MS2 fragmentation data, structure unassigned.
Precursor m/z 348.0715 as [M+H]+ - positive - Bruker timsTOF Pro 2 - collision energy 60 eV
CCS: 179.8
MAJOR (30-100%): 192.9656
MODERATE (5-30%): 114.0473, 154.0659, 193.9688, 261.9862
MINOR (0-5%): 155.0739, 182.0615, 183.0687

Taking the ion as [M+H]+, the neutral mass is 348.0715 - 1.0073 = 347.0642 Da.
The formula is C16H18BrN3O (+2.6 ppm, RDBE 9).
Fragment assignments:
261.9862 C12H9BrNO+, loss of C4H10N2
182.0615 C12H8NO+, loss of C4H11BrN2
155.0739 C11H9N+, loss of C5H10BrN2O
154.0659 C11H8N+, loss of C5H11BrN2O
Suggested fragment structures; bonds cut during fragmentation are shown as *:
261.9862 *C(=O)c1ccc(-c2ccc(Br)cc2)n1C
182.0615 *C(=O)c1ccc(-c2ccc(*)cc2)n1C
155.0739 *c1ccc(-c2ccc(*)n2C)cc1
154.0659 *c1ccc(-c2ccc(*)n2C)cc1
Record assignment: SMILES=c1cc(-c2ccc(Br)cc2)n(C)c1C(=O)N1CCC(N)C1; formula=C16H18BrN3O
WARNING: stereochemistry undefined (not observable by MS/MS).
